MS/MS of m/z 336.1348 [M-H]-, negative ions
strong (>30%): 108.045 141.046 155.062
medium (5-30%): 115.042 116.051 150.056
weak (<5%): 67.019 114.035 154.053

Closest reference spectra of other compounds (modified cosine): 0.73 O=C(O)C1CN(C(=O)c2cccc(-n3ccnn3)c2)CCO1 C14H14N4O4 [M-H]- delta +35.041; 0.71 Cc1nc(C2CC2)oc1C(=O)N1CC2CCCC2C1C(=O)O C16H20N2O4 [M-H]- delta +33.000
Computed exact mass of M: 337.1426
Candidate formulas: C17H21F2N3S (-1.0 ppm), C19H19N3O3 (-1.7 ppm), C12H24F4NO3P (-2.7 ppm); 50 CHNOPSFCl formulas within 10 ppm
From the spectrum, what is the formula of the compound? C19H19N3O3
RDBE: 12
Elucidated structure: CC(=O)Nc1cccc(OCCNC(=O)c2ccc3cc[nH]c3c2)c1
Instrument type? Bruker timsTOF Pro 2
Which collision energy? 60 eV
Collision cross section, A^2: 176.9
